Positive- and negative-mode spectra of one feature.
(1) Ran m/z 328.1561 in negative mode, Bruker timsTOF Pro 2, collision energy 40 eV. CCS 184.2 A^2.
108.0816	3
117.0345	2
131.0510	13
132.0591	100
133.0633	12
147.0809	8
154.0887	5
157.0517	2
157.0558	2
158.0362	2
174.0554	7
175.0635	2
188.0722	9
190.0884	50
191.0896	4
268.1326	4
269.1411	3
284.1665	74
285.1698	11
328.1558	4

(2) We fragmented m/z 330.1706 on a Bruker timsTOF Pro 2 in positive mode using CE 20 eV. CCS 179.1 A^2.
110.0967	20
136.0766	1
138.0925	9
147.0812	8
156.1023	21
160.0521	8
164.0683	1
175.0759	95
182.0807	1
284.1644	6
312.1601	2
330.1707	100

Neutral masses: 329.1634 from 328.1561 as [M-H]-, 329.1633 from 330.1706 as [M+H]+.
Question: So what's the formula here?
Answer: C19H23NO4
Question: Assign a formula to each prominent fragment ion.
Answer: from the [M-H]- precursor, 284.1665 C18H22NO2-; 190.0884 C11H12NO2-; 188.0722 C11H10NO2-; 132.0591 C9H8O-; 131.0510 C9H7O-
Question: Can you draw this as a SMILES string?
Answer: C1CC2(C(=O)O)CCCC2N1C(=O)C1CC1c1ccc(OC)cc1
